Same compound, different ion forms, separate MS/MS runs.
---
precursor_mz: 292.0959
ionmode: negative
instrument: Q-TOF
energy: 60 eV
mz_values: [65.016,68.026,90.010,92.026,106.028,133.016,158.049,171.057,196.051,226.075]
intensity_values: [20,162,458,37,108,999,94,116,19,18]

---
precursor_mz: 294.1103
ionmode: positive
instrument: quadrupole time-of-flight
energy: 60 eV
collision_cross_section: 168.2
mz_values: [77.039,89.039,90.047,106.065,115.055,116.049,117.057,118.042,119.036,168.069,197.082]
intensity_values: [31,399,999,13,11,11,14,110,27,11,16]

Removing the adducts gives 293.1032 from 292.0959 as [M-H]-, 293.1030 from 294.1103 as [M+H]+.
{"formula": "C14H11N7O", "fragments": "from the [M+H]+ precursor, 90.047 C7H6+, 89.039 C7H5+, 77.039 C6H5+", "smiles": "N#Cc1cnn(C(=O)c2ccc(Cn3cncn3)cc2)c1N", "name": "5-amino-1-{4-[(1H-1,2,4-triazol-1-yl)methyl]benzoyl}-1H-pyrazole-4-carbonitrile"}
